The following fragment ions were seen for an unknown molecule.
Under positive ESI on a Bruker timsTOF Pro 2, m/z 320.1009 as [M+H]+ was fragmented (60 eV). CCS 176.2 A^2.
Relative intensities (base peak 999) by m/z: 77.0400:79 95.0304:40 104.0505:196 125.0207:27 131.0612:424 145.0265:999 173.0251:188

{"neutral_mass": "319.0932", "precursor_ion": "C16H13F3N3O+", "fragments": "145.0265 C7H4F3+", "formula": "C16H12F3N3O", "rdbe": "11", "smiles": "O=C(NCc1nc2ccccc2[nH]1)c1cccc(C(F)(F)F)c1"}
